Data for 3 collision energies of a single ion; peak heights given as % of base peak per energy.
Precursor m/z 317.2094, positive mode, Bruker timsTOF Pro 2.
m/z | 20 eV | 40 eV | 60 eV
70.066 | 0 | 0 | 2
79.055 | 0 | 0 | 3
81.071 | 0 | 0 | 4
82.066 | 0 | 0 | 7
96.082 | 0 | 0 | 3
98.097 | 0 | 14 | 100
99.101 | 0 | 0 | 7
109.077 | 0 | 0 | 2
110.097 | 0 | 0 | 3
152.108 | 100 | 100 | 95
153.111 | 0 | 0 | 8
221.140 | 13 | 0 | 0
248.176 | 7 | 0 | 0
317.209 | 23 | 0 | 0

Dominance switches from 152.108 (C9H14NO+) to 98.097 (C6H12N+) across the collision energy range.
{"adduct": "[M+H]+", "fragments": "221.140 C11H17N4O+; 152.108 C9H14NO+; 98.097 C6H12N+", "formula": "C16H24N6O", "smiles": "Cc1cc(C)n(CC2CCCCN2C(=O)CCn2ccnn2)n1"}
